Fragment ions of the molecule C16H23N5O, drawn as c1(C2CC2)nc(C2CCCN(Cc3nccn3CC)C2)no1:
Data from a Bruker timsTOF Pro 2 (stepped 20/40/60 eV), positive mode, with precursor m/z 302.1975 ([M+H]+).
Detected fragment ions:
302.1981: 91 "C16H24N5O+"; 217.1451: 5; 206.1296: 83 "C11H16N3O+"; 163.0872: 22 "C9H11N2O+"; 109.0768: 100 "C6H9N2+"; 96.0815: 10 "C6H10N+"; 81.0450: 22 "C4H5N2+"; 69.0339: 6
